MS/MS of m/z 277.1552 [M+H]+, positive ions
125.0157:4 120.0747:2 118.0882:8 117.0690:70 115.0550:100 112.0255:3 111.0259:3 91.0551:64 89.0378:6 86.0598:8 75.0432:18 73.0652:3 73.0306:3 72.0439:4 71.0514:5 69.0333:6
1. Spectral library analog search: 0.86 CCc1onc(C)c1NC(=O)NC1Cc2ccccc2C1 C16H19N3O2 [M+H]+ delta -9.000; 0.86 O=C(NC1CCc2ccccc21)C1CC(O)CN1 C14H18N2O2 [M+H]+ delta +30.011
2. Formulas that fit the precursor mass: C8H20N8OS (-0.6 ppm), C15H20N2O3 (+1.9 ppm), C10H20F4N2O2 (+6.6 ppm), C13H17FN6 (-7.1 ppm), C15H20F4 (-7.9 ppm); 13 CHNOPSFCl formulas within 10 ppm
3. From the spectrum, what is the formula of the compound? C15H20N2O3
4. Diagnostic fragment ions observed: 91.0551 = benzyl/tropylium
5. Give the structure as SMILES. COC1COCC1NC(=O)NC1Cc2ccccc2C1
6. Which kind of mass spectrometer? Bruker timsTOF Pro 2
7. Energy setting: 60 eV
8. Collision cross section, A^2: 160.6
